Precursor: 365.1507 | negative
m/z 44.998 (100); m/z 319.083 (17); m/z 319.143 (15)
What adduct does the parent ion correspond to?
[M+HCOO]-
Neutral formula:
C20H20N2O2
Elucidated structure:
Cc1ccccc1CNC(=O)CCc1conc1-c1ccccc1
What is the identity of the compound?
N-[(2-METHYLPHENYL)METHYL]-3-(3-PHENYL-1,2-OXAZOL-4-YL)PROPANAMIDE
Instrument:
Orbitrap ID-X
Which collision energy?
15% (normalized)
